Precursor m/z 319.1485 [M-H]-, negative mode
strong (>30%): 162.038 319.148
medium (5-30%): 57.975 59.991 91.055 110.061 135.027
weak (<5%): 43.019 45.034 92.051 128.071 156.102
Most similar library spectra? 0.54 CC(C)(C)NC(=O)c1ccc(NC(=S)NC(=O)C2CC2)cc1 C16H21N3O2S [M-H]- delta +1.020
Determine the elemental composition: C17H24N2O2S
functional_groups: ester; benzene ring; piperidine
Which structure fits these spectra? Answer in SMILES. CCOC(=O)C1CCN(C(=S)NCCc2ccccc2)CC1
Known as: ethyl 1-[(2-phenylethyl)carbamothioyl]piperidine-4-carboxylate
MS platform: Orbitrap ID-X, MSn scans merged into one pseudo-MS2
Collision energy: NCE 20/40/45/60 merged
